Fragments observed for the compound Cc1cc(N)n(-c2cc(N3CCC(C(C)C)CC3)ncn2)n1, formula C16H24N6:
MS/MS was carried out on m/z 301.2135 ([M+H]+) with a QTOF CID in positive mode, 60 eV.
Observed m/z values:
81.0449 63
95.0609 77
107.0610 57
108.0565 52
122.0719 64
123.0674 100
135.0673 67
149.0826 86
162.0786 52
175.0947 59
203.1044 93
